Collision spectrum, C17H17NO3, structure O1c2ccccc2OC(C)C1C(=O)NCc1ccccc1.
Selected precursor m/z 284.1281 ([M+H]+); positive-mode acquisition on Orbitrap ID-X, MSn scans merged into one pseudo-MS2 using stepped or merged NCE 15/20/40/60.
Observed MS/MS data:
41.039[2]  51.023[4]  63.023[4]  65.039[39]  91.054[100]  105.070[4]  119.049[2]  149.060[3]  152.062[4]  153.070[4]  161.060[22]  171.081[2]  197.096[5]  206.081[10]  239.107[13]  284.128[10]
